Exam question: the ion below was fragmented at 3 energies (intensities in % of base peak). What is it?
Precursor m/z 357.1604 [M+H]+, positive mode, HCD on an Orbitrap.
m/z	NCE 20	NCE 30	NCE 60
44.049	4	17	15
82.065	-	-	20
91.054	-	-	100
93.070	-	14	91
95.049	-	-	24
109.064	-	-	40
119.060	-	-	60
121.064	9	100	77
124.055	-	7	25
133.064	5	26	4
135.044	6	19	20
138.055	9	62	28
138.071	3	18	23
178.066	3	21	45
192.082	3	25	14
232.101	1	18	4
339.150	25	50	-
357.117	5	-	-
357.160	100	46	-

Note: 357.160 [C20H22FN2O3+] is the top peak at low CE, replaced by 91.054 [C7H7+] once the energy is high.
Fragments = 339.150 C20H20FN2O2+; 232.101 C13H13FN2O+; 192.082 C11H11FNO+; 178.066 C10H9FNO+; 138.071 C8H9FN+; 138.055 C7H8NO2+; 135.044 C8H7O2+; 133.064 C9H9O+
Formula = C20H21FN2O3
Smiles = Cc1ccc(OCC(=O)NCC2CC(=O)N(c3ccc(F)cc3)C2)cc1
